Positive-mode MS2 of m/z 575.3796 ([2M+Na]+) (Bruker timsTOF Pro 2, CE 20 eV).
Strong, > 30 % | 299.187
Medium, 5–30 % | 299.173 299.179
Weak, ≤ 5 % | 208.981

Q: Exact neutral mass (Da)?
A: 276.1950
Q: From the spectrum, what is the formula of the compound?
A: C15H24N4O
